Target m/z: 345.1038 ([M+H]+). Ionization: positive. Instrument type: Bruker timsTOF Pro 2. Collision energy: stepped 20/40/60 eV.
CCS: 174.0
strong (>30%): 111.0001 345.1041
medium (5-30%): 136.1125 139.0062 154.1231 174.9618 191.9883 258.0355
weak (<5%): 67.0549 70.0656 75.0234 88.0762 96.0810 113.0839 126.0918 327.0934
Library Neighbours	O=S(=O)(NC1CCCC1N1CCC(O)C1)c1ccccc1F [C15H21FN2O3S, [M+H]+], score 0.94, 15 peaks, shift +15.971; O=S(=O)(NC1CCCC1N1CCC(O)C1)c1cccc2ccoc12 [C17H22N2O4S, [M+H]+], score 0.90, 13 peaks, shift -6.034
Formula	C15H21ClN2O3S
Fragments	174.9618 C6H4ClO2S+; 154.1231 C9H16NO+; 111.0001 C6H4Cl+
Diagnostic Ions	70.0656 = pyrrolinium (proline/pyrrolidine immonium)
Rdbe	6
Name	2-chloro-N-[(1R,2S)-2-(3-hydroxypyrrolidin-1-yl)cyclopentyl]benzene-1-sulfonamide
Smiles	O=S(=O)(NC1CCCC1N1CCC(O)C1)c1ccccc1Cl
